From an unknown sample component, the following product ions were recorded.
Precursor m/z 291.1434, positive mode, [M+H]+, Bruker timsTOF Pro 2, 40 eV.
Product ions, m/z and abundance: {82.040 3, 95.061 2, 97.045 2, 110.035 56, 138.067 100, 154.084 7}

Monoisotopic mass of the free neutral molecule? 290.1354. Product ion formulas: 154.084 C6H11F3N+, 138.067 C6H8N3O+, 110.035 C4H4N3O+. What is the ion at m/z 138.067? C6H8N3O+. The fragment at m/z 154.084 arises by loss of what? C6H7N3O. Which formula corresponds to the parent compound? C12H17F3N4O. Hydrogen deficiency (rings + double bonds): 5. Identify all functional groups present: urea; piperidine; pyrazole; trifluoromethyl. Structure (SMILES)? CCn1cc(NC(=O)N2CCC(C(F)(F)F)CC2)cn1.
